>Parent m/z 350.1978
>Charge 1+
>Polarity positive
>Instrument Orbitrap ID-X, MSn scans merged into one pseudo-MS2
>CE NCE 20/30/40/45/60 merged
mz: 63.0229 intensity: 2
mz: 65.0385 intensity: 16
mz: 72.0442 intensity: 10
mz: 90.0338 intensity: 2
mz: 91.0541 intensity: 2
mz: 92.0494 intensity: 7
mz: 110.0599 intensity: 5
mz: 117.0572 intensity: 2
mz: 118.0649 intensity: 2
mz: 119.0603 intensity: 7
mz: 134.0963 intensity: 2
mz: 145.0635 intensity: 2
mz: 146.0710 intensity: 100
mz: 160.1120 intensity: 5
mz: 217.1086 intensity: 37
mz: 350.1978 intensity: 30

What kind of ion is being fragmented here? [M+H]+. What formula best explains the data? C20H23N5O. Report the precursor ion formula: C20H24N5O+. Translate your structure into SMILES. Cc1cnc2c(cnn2CC(=O)NCCN2CCc3ccccc3C2)c1.
